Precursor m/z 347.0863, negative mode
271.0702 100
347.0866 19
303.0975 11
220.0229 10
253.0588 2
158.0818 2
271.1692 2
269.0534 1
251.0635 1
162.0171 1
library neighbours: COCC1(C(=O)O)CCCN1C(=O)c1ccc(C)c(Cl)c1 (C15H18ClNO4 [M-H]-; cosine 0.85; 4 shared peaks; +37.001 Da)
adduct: [M-H]-
neutral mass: 348.0933
candidate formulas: C14H15F3N2O5 (+0.8 ppm), C18H21O3PS (-3.8 ppm), C12H13ClN10O (-7.6 ppm), C7H16Cl2F2N10 (+9.0 ppm); 111 CHNOPSFCl formulas within 10 ppm
formula: C14H15F3N2O5
neutral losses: CO2 (carbon dioxide) to 303.0975
groups: carboxylic acid, amide, methoxy, pyridine, pyrrolidine, trifluoromethyl
smiles: COCC1(C(=O)O)CCCN1C(=O)c1ccc(C(F)(F)F)[nH]c1=O
instrument: Bruker timsTOF Pro 2
collision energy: 20 eV
ccs: 170.3
